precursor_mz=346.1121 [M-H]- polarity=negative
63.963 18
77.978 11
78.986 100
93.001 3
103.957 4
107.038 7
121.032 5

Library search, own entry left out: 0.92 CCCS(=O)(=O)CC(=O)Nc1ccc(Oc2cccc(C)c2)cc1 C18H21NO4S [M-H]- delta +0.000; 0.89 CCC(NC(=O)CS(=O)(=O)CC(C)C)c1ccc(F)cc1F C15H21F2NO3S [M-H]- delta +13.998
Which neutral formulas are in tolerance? C18H21NO4S (+0.7 ppm), C13H16F3N5O3 (-3.3 ppm), C10H26ClN5O2S2 (-6.5 ppm); 69 CHNOPSFCl formulas within 10 ppm
Formula: C18H21NO4S
Peak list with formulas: 121.032 C4H9O2S-, 107.038 C6H5NO-, 78.986 CH3O2S-, 77.978 CH2O2S-, 63.963 O2S-
Which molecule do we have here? N-[4-(4-methylphenoxy)phenyl]-2-(propane-1-sulfonyl)acetamide
Translate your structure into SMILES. O=S(=O)(CCC)CC(=O)Nc1ccc(Oc2ccc(C)cc2)cc1
Instrument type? Bruker timsTOF Pro 2
CE: 60 eV
CCS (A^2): 201.4
